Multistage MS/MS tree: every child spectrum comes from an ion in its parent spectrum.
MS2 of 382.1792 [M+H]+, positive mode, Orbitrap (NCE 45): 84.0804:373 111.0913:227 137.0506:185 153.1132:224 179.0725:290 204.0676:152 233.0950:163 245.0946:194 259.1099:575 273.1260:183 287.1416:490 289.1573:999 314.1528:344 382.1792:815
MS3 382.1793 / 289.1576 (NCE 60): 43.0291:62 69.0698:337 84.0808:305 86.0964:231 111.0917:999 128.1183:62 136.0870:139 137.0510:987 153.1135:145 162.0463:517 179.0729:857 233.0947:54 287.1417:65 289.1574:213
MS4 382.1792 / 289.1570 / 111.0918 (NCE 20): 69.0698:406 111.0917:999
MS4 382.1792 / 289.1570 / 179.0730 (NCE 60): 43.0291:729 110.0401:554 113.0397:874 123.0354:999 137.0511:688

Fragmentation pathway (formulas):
C19H21FN7O+, minus C5H3NO gives C14H18FN6+
{"formula": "C19H20FN7O", "smiles": "C1CCCN(c2nc(NN=Cc3ccco3)nc(Nc3ccc(F)cc3)n2)C1"}
